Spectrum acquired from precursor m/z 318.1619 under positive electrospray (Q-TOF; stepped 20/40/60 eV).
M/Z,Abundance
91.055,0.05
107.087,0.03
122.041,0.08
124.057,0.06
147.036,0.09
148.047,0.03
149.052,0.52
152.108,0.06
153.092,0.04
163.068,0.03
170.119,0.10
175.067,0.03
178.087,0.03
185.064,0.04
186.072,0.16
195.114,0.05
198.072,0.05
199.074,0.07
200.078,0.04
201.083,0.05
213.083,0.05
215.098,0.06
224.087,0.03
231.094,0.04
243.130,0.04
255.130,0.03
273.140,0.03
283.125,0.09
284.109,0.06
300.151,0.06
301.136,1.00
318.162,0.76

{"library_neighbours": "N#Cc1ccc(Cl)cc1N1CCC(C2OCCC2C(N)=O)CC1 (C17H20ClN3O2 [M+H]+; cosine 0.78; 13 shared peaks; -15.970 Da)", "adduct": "[M+H]+", "formula": "C17H20FN3O2", "fragments": "301.136 C17H18FN2O2+, 186.072 C12H9FN+, 149.052 C8H6FN2+", "smiles": "N#Cc1cc(F)ccc1N1CCC(C2OCCC2C(N)=O)CC1", "name": "(2R,3S)-2-[1-(2-cyano-4-fluorophenyl)piperidin-4-yl]oxolane-3-carboxamide"}
